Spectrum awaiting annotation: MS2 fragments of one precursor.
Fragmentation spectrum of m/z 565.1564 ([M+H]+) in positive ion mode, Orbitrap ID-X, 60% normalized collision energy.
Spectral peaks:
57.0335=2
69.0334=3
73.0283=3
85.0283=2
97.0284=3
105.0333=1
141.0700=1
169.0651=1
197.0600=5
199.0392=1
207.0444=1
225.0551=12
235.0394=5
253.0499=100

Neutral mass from [M+H]+: 565.1564 - 1.0073 = 564.1491 Da.
My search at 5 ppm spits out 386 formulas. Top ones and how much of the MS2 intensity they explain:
C37H25O4P +0.1 ppm, 100%
C27H24N4O10 -0.2 ppm, 100%
C26H28O14 +2.2 ppm, 100%
Equal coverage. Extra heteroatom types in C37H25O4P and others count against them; C26H28O14 stands (+2.2 ppm, RDBE 13).
So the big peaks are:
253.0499 C15H9O4+, loss of C11H20O10
235.0394 C15H7O3+, loss of C11H22O11
225.0551 C14H9O3+, loss of C12H20O11
197.0600 C13H9O2+, loss of C13H20O12
97.0284 C5H5O2+, loss of C21H24O12
69.0334 C4H5O+, loss of C22H24O13
Cleavage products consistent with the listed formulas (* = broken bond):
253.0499 *c1cc2c(c(O)c1CO)C(=O)c1ccccc1C2=O
Metabolite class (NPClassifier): Polyketides > Polycyclic aromatic polyketides
Result: Lucidin-3-O-primveroside | C26H28O14 | O=C1c2ccccc2C(=O)c2c1cc(OC1OC(COC3OCC(O)C(O)C3O)C(O)C(O)C1O)c(CO)c2O
